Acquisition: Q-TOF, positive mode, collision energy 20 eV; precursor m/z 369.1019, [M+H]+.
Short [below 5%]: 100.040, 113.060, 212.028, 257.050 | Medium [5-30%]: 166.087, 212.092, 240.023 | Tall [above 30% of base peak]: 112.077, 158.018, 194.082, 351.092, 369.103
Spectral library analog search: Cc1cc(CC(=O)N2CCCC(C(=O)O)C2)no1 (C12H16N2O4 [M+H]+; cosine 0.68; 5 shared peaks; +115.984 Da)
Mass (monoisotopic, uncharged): 368.0939
Formula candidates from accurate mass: C10H18ClFN8O2S (+0.1 ppm), C17H18ClFN2O4 (+1.9 ppm), C12H20F4O6S (+8.0 ppm); 141 CHNOPSFCl formulas within 10 ppm
Top-ranked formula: C17H18ClFN2O4
For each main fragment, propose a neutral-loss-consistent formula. 351.092 C17H17ClFN2O3+, 240.023 C11H8ClFNO2+, 212.092 C10H14NO4+, 158.018 C7H6ClFN+, 112.077 C6H10NO+
Structure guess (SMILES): O=C(O)CC1CC(NC(=O)C2CC(=O)N(c3ccc(Cl)c(F)c3)C2)C1
Record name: 2-{3-[1-(4-chloro-3-fluorophenyl)-5-oxopyrrolidine-3-amido]cyclobutyl}acetic acid
